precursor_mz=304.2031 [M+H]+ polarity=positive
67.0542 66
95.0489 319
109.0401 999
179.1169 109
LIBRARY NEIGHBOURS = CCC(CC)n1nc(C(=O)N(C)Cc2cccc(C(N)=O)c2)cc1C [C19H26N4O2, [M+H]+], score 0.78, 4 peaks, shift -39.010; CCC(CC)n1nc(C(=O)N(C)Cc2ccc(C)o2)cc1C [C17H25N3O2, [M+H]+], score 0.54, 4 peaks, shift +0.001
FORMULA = C17H25N3O2
PRECURSOR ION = C17H26N3O2+
FRAGMENTS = 179.1169 C10H15N2O+; 109.0401 C5H5N2O+; 95.0489 C6H7O+; 67.0542 C5H7+
SMILES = CCC(CC)n1nc(C(=O)N(C)Cc2ccoc2C)cc1C
INSTRUMENT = Bruker timsTOF Pro 2
COLLISION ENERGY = 40 eV
CCS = 256.2
